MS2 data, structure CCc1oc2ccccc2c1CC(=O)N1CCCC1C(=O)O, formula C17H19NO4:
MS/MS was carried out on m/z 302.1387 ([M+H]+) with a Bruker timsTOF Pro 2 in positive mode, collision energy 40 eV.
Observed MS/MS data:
strong (>30%): 159.0810 [C11H11O+]
medium (5-30%): 70.0654 [C4H8N+] 91.0548 [C7H7+] 116.0707 [C5H10NO2+] 131.0495 [C9H7O+] 131.0859 [C10H11+]
weak (<5%): 129.0698 [C10H9+] 144.0573 [C10H8O+] 145.0644 [C10H9O+]
